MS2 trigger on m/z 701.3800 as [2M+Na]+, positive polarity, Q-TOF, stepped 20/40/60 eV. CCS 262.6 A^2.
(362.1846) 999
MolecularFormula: C20H25N3O2
